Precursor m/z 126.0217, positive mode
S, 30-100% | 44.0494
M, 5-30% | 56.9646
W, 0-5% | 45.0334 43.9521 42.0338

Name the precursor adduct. [M+H]+. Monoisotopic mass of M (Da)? 125.0147. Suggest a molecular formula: C2H7NO3S. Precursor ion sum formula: C2H8NO3S+. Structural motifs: primary amine; sulfonic acid. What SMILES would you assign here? NCCS(=O)(=O)O. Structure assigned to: taurine. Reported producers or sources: Homo sapiens, Artemisia herba-alba, Mus musculus and 7 more. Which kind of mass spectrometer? Orbitrap ID-X. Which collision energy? NCE 60%.
